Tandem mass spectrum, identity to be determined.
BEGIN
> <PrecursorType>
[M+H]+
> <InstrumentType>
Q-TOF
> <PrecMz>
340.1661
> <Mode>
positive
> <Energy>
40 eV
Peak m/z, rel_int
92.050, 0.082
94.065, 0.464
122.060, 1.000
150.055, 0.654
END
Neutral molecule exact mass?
339.1583
What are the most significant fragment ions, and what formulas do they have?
150.055 C8H8NO2+; 122.060 C7H8NO+; 94.065 C6H8N+; 92.050 C6H6N+
Precursor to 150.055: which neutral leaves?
C11H14N2O
State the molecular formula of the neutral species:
C19H21N3O3
How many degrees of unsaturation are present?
11
Identified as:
2-(4-methyl-2-oxo-1,2-dihydropyridin-1-yl)-N-(5-methyl-2-oxo-1-phenylpyrrolidin-3-yl)acetamide
Structure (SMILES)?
Cc1ccn(CC(=O)NC2CC(C)N(c3ccccc3)C2=O)c(=O)c1
